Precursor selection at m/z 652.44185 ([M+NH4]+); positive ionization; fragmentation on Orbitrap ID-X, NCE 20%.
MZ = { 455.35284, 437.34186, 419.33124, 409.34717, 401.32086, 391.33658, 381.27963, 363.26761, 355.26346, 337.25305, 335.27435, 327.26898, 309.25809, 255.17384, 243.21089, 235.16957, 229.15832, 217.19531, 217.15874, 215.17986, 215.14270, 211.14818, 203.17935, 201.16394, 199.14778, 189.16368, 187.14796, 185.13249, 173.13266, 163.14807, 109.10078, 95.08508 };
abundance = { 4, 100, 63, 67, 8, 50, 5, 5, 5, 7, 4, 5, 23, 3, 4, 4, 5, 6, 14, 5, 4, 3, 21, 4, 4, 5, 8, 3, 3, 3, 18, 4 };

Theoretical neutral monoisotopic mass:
634.4081
Deduce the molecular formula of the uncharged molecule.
C36H58O9
Annotate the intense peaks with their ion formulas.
437.34186 C30H45O2+; 419.33124 C30H43O+; 409.34717 C29H45O+; 391.33658 C29H43+; 309.25809 C23H33+; 217.15874 C15H21O+; 203.17935 C15H23+; 109.10078 C8H13+
What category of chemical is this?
Lipids and lipid-like molecules > Steroids and steroid derivatives > Cucurbitacins
Annotated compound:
Momordicoside L
Structure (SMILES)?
CC(CC=CC(C)(C)O)C1CCC2(C)C3C(OC4OC(CO)C(O)C(O)C4O)C=C4C(CCC(O)C4(C)C)C3(C=O)CCC12C
